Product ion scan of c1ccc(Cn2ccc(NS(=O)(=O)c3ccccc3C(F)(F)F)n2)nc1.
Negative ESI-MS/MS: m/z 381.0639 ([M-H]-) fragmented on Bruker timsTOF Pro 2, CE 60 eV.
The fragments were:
225.0509 3 | 224.0435 7 | 220.0191 10 | 204.0381 3 | 145.0271 100
134.0301 8 | 65.0154 2
